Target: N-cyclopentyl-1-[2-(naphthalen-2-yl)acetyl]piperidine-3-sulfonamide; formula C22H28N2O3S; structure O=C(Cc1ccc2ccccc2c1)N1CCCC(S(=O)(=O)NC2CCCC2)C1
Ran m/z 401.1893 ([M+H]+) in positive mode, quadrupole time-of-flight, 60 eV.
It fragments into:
High [above 30% of base peak]:
84.081 [C5H10N+],141.071 [C11H9+]
Mid [5-30%]:
115.055
Collision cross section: 198.4
